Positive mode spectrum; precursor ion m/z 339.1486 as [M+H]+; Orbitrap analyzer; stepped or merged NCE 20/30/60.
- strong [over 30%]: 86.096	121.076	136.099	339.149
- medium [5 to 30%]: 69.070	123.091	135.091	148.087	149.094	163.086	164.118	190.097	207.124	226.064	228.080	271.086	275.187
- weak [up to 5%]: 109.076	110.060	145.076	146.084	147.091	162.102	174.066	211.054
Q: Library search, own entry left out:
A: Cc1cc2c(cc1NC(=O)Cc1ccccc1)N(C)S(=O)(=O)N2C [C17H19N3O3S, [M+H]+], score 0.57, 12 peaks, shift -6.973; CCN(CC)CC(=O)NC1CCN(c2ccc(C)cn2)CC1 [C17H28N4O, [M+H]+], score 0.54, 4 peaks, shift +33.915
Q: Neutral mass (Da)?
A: 338.1413
Q: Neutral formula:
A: C15H22N4O3S
Q: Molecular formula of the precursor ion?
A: C15H23N4O3S+
Q: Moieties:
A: aniline nitrogen, sulfonamide, urea, benzene ring
Q: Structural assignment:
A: S1(=O)(=O)N(C)c2cc(C)c(NC(=O)NC3CCCC3)cc2N1C
